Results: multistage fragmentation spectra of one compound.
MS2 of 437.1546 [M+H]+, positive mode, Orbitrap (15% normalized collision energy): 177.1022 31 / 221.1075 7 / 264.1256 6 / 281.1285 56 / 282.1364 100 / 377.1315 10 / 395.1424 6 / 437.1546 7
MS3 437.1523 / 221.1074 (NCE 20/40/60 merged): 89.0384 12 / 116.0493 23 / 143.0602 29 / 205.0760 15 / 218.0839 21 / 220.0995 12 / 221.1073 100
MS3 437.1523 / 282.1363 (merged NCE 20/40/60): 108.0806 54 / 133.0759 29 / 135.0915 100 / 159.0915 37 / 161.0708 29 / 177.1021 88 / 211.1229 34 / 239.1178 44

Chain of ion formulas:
C24H25N2O4S+, minus C9H12O4S gives C15H13N2+
C24H25N2O4S+, minus C7H7O2S gives C17H18N2O2+
Q: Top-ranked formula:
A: C24H24N2O4S
Q: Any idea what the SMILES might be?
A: CC(=O)Nc1ccc(C)cc1N(CC(=O)c1ccccc1)S(=O)(=O)c1ccc(C)cc1
